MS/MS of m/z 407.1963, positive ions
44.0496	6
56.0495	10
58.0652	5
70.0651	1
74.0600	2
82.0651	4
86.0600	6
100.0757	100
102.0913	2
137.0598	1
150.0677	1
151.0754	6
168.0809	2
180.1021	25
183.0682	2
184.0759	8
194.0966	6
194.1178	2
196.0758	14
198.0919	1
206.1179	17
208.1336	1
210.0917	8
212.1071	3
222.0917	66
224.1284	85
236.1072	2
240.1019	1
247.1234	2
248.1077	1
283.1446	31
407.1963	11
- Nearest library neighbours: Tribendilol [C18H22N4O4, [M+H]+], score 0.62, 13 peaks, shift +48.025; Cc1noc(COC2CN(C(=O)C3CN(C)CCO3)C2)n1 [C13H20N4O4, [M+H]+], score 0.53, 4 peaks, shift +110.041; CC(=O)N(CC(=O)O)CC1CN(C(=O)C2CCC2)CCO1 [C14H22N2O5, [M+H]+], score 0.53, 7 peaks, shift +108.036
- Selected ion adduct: [M+H]+
- MONOISOTOPIC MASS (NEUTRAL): 406.1893
- Formulas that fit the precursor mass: C24H26N2O4 (-0.6 ppm), C16H28ClFN6O3 (-1.3 ppm), C14H32FN2O8P (+2.4 ppm); 54 CHNOPSFCl formulas within 5 ppm
- What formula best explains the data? C24H26N2O4
- Precursor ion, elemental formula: C24H27N2O4+
- Chemical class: Organoheterocyclic compounds > Indoles and derivatives > Carbazoles
- Which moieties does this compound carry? alcohol, methoxy, secondary amine, benzene ring, indole
- Tentative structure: COc1ccccc1OCCNCC(O)COc1cccc2[nH]c3ccccc3c12
- What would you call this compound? carvedilol
- Instrument: Orbitrap ID-X
- Which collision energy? NCE 30%
